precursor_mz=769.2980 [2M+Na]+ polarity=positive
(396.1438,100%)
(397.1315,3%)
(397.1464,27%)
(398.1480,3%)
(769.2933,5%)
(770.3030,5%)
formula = C21H19N5O2
precursor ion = C42H38N10NaO4+
instrument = Bruker timsTOF Pro 2
collision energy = 20 eV
ccs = 264.0
